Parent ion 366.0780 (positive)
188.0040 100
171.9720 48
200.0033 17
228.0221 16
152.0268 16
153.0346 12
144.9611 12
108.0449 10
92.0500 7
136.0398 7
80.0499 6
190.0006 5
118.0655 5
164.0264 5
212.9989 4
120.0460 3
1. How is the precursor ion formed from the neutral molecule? [M+H]+
2. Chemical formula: C17H17Cl2N3O2
3. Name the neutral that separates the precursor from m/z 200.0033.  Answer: C8H10N2O2
4. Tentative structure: O=C(O)c1cccnc1CN1CCN(c2ccc(Cl)c(Cl)c2)CC1
5. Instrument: Bruker timsTOF Pro 2
6. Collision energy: 60 eV
7. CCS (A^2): 188.5
